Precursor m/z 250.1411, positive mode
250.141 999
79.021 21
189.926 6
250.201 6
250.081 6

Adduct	[M+Na]+
Formula	C12H21NO3
Instrument	Orbitrap ID-X
Collision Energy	20% (normalized)
